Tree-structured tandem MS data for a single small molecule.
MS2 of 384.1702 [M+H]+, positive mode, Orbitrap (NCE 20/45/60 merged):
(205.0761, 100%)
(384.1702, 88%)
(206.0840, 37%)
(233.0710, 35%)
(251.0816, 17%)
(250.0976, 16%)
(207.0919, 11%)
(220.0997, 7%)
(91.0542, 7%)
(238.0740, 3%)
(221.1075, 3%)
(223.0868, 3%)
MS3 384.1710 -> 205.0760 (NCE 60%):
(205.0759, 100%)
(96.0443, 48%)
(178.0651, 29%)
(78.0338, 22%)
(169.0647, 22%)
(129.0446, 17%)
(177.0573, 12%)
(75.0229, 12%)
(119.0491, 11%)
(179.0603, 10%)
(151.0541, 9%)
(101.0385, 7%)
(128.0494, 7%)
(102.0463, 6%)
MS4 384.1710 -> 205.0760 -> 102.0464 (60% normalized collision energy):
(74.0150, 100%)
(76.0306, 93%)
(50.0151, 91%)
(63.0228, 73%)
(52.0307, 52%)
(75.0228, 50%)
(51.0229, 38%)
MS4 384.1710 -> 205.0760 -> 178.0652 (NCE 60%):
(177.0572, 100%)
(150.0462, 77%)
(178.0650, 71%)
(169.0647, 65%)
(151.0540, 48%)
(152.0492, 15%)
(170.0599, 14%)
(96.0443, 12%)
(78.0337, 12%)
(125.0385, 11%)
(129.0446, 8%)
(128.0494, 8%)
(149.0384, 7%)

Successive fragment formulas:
C24H22N3O2+ -(C10H13NO2)-> C14H9N2+ -(C6H3N2)-> C8H6+
C24H22N3O2+ -(C10H13NO2)-> C14H9N2+ -(CHN)-> C13H8N+
1. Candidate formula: C24H21N3O2
2. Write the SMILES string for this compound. O=C(NC(CO)Cc1ccccc1)c1cc(-c2ccccn2)nc2ccccc12
